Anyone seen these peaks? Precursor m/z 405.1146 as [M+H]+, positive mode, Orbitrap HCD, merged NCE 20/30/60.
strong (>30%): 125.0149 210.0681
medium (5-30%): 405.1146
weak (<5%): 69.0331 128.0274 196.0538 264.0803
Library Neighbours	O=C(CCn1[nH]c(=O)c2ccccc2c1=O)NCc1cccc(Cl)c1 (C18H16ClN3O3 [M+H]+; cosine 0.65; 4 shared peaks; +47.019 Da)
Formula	C19H21ClN4O2S
Fragments	210.0681 C11H13ClNO+, 125.0149 C7H6Cl+
Smiles	O=C(CCCSc1ccc(NC(=O)C2CC2)nn1)NCc1ccccc1Cl
